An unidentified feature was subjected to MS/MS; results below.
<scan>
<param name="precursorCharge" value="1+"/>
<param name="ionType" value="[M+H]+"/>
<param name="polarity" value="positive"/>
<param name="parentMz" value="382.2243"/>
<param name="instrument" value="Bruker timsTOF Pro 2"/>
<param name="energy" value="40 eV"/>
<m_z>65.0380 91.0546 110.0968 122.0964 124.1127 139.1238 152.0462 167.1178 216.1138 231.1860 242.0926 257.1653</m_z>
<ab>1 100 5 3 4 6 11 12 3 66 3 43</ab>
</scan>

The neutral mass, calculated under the [M+H]+ assumption, is 382.2243 - 1.0073 = 381.2170 Da.
Candidates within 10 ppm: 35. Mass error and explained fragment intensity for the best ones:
C21H27N5O2 +1.4 ppm, 98%
C18H28FN5O3 -1.6 ppm, 98%
C18H31N5O2S -7.4 ppm, 97%
Candidate C21H27N5O2 preferred (+1.4 ppm, RDBE 11); candidates such as C18H28FN5O3 achieve the same coverage only with more heteroatom kinds.
With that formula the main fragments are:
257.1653 C16H21N2O+, loss of C5H7N3O
231.1860 C15H23N2+, loss of C6H5N3O2
167.1178 C9H15N2O+, loss of C12H13N3O
152.0462 C6H6N3O2+, loss of C15H22N2
139.1238 C8H15N2+, loss of C13H13N3O2
110.0968 C7H12N+, loss of C14H16N4O2
91.0546 C7H7+, loss of C14H21N5O2; benzyl/tropylium
These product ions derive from COc1nccc(NC(=O)N2CCC3(CCN(Cc4ccccc4)CC3)C2)n1, molecular formula C21H27N5O2.
